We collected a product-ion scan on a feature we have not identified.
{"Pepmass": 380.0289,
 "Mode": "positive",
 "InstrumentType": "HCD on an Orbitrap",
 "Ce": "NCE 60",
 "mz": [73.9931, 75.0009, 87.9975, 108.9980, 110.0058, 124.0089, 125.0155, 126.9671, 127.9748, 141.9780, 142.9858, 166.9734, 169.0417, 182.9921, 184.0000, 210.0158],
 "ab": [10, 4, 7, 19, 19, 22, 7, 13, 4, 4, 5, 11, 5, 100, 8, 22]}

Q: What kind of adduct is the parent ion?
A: [M+H]+
Q: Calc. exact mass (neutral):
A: 379.0216
Q: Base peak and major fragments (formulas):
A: 210.0158 C8H8N3S2+, 184.0000 C6H6N3S2+, 169.0417 C9H10ClO+, 166.9734 C6H3N2S2+, 125.0155 C7H6Cl+
Q: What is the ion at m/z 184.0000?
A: C6H6N3S2+
Q: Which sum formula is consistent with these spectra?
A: C16H14ClN3O2S2
Q: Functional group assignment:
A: amide; benzene ring; thiophene; aryl chloride
Q: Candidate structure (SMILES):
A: Cc1cc(Cl)ccc1OC(C)C(=O)Nc1nnc(-c2cccs2)s1
